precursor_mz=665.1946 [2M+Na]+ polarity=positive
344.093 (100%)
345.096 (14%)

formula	C16H19NO4S
fragments	344.093 C16H19NNaO4S+
instrument	Bruker timsTOF Pro 2
collision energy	40 eV
ccs	251.2
